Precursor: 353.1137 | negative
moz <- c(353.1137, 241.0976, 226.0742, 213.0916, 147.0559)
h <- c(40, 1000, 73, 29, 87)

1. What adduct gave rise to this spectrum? [M-H]-
2. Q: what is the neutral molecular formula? C19H18N2O5
3. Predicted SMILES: COc1ccc(C2=NN(C(=O)C3CC3C(=O)O)C(c3ccco3)C2)cc1
4. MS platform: Orbitrap ID-X
5. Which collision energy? NCE 15
